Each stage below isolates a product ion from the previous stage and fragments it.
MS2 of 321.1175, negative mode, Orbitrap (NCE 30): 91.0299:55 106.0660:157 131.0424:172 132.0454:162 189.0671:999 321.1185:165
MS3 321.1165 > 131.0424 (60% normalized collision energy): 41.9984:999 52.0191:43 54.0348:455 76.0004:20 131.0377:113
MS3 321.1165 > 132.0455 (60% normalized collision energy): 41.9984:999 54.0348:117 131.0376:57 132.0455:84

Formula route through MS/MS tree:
C15H15F2N4O2- -(C10H10N2O2)-> C5H5F2N2-
C15H15F2N4O2- -(C7H9F2N3O)-> C8H6NO-
Question: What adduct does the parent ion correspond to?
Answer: [M-H]-
Question: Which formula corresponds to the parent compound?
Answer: C15H16F2N4O2
Question: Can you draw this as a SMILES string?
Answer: c1c(C(=O)NC)ccc(C)c1NC(=O)c1cn(C)nc1C(F)F
